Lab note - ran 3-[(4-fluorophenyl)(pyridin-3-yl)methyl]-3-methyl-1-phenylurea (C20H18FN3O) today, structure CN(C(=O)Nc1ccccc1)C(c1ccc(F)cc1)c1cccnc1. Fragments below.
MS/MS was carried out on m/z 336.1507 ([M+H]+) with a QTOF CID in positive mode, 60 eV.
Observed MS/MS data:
80.0497:46[C5H6N+] 109.0450:16[C7H6F+] 136.0559:24[C8H7FN+] 159.0608:18 185.0641:68[C12H8FN+] 186.0718:100[C12H9FN+] 187.0788:50[C12H10FN+] 201.0835:16[C12H10FN2+]
